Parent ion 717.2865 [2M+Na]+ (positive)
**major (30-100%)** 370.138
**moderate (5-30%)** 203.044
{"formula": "C17H21N3O5", "precursor_ion": "C34H42N6NaO10+", "rdbe": "9", "groups": "amide; urea; morpholine; furan", "smiles": "Cc1ccc(C2COCCN2C(=O)NCCNC(=O)c2ccco2)o1", "name": "N-{2-[(furan-2-yl)formamido]ethyl}-3-(5-methylfuran-2-yl)morpholine-4-carboxamide", "instrument": "Bruker timsTOF Pro 2", "collision_energy": "stepped 20/40/60 eV", "ccs": "261.5"}
